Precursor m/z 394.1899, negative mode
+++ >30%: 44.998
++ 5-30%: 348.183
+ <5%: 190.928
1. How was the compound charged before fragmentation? [M+HCOO]-
2. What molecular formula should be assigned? C20H23N5O
3. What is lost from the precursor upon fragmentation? CH2O2 (formic acid from the adduct) to 348.183
4. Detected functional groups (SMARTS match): urea; benzene ring; pyridine; pyrazole
5. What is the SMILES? Cn1nc(-c2cccnc2)cc1CNC(=O)NCCCc1ccccc1
6. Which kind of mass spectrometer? Orbitrap ID-X
7. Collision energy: 20% (normalized)
